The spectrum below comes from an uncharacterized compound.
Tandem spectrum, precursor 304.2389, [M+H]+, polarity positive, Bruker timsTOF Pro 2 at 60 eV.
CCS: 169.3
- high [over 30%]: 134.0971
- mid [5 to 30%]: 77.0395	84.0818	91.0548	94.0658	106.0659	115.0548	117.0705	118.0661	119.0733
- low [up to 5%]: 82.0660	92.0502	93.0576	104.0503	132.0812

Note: [M+H]+ assumed; M = 304.2389 - 1.0073 = 303.2316 Da.
Only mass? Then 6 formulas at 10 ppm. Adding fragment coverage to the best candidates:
C18H29N3O +1.9 ppm, 100%
C15H30FN3O2 -1.9 ppm, 5%
C16H34NO2P -3.6 ppm, 5%
C11H26FN9 +6.9 ppm, 19%
Fragment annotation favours C18H29N3O, with a +1.9 ppm error and RDBE of 6.
Sub-formulas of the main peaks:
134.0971 C9H12N+, loss of C9H18N2O
119.0733 C8H9N+, loss of C10H21N2O
118.0661 C8H8N+, loss of C10H22N2O
117.0705 C9H9+, loss of C9H21N3O
115.0548 C9H7+, loss of C9H23N3O
106.0659 C7H8N+, loss of C11H22N2O
94.0658 C6H8N+, loss of C12H22N2O
84.0818 C5H10N+, loss of C13H20N2O; tetrahydropyridinium (piperidine type)
77.0395 C6H5+, loss of C12H25N3O; phenyl
Structure: CC(C)NC1CCCN(C(=O)C(C)(C)Nc2ccccc2)C1 (C18H29N3O).
